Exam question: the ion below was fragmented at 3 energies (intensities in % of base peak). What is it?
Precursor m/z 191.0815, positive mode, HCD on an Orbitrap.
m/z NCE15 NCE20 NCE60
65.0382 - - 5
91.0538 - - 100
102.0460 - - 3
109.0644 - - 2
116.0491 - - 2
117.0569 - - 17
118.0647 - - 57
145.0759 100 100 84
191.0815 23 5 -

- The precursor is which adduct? [M+H]+
- Interpreted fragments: 145.0759 C9H9N2+
- What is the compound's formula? C10H10N2O2
- Structure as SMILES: Cn1nc(CC(=O)O)c2ccccc21
- Assigned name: 2-(1-methyl-1H-indazol-3-yl)acetic acid
